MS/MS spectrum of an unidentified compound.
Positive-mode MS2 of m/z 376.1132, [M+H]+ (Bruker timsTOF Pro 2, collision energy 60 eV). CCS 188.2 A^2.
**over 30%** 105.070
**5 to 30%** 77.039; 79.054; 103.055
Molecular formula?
C18H18FN3O3S
Translate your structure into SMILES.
COc1cc(S(=O)(=O)Nc2ccnn2Cc2cccc(C)c2)ccc1F
